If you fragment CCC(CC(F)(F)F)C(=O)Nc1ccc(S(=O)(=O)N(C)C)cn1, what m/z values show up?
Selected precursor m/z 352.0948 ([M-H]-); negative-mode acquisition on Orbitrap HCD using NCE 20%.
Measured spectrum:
64.9698 / 2
108.0121 / 47
128.0513 / 3
201.0666 / 5
249.0337 / 2
292.0759 / 14
312.0821 / 21
332.0883 / 43
352.0947 / 100
